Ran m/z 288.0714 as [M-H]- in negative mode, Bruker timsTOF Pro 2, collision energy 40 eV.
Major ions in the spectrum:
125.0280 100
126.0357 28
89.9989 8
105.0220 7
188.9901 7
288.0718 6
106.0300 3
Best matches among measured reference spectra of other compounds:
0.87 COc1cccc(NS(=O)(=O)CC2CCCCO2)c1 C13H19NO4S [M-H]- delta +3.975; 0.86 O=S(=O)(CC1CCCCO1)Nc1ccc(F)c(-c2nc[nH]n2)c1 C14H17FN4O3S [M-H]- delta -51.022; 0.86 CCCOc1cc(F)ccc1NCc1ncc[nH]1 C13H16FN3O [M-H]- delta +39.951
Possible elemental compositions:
C10H10F3N5O2 (+0.1 ppm), C12H16FNO4S (+0.9 ppm), C7H17ClFN5O2S (+3.9 ppm), C12H19NO3S2 (-6.8 ppm), C16H8FN5 (+8.0 ppm); 37 CHNOPSFCl formulas within 10 ppm
Anyone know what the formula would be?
C12H16FNO4S
Annotated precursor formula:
C12H15FNO4S-
Structure, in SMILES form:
Oc1cc(F)cc(NS(=O)(=O)CC2CCCCO2)c1
Compound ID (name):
N-(3-fluoro-5-hydroxyphenyl)-1-(oxan-2-yl)methanesulfonamide
